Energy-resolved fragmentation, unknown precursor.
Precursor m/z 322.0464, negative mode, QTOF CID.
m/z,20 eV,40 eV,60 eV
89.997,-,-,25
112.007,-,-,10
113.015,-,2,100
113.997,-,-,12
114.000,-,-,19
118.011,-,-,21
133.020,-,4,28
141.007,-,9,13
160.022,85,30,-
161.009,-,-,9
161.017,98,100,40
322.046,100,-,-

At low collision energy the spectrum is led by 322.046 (C17H9FN3OS-); at high energy, 113.015 (C7HN2-) takes over.
ADDUCT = [M-H]-
FRAGMENTS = 160.022 C9H6NS-; 141.007 C8HN2O-; 133.020 C7H2FN2-; 118.011 C7HFN-; 114.000 C4H4NOS-; 113.015 C7HN2-
FORMULA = C17H10FN3OS
SMILES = N#Cc1cc(F)ccc1NC(=O)c1cnc(-c2ccccc2)s1
